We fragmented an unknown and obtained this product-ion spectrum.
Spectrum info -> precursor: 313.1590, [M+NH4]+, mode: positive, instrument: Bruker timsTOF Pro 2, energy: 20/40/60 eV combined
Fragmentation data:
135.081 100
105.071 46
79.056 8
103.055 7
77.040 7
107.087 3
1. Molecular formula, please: C15H21NO3S
2. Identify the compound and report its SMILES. CC(C)(C#N)CCS(=O)(=O)Cc1cc(C)ccc1OC
